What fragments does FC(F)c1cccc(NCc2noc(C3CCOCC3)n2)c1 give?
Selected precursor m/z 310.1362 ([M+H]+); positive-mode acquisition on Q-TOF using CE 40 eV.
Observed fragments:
156.062 100 C8H8F2N+
178.078 38 C9H9FN3+
147.079 35
146.072 24
130.053 12 C8H6N2+
154.047 11 C8H6F2N+
259.132 10 C14H17N3O2+
290.132 8 C15H17FN3O2+
198.083 8 C9H10F2N3+
109.045 5 C7H6F+
169.058 5
CCS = 175.0
